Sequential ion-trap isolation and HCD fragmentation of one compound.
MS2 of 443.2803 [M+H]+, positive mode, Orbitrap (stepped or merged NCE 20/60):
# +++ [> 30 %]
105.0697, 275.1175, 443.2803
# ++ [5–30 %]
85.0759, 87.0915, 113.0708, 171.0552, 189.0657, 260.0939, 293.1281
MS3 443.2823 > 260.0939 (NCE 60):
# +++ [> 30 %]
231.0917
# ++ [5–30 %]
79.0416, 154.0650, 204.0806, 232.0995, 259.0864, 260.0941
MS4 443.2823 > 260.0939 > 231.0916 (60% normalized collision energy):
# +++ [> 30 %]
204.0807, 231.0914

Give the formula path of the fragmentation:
C28H35N4O+ -(C11H23N2)-> C17H12N2O+ -(CHO)-> C16H11N2+
Formula	C28H34N4O
Smiles	Cc1ccc(Cn2cc(-c3ccncc3)cc2C(=O)N2CCN(C3CCCCC3)CC2)cc1
Name	1-CYCLOHEXYL-4-{1-[(4-METHYLPHENYL)METHYL]-4-(PYRIDIN-4-YL)-1H-PYRROLE-2-CARBONYL}PIPERAZINE
